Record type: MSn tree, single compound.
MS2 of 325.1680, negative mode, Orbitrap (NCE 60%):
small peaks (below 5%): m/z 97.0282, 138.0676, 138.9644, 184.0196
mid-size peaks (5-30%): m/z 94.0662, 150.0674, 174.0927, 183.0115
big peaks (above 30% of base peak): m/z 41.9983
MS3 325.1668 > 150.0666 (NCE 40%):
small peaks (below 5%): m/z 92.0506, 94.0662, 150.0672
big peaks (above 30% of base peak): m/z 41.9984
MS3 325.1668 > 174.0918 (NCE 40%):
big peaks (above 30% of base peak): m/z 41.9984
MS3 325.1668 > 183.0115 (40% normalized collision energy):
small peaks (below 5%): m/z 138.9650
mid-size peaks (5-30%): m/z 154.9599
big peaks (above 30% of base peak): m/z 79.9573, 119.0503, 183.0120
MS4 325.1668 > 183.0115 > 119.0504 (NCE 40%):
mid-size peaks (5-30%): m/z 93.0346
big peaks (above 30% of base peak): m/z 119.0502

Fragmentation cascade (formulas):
C18H21N4O2- -(C11H13NO)-> C7H8N3O-
C18H21N4O2- -(C7H9N3O)-> C11H12NO-
- Precursor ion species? [M-H]-
- What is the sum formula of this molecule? C18H22N4O2
- SMILES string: O=C(c1ccc2c(c1)CCCC2)N1CCCCC1c1nc(=O)[nH][nH]1
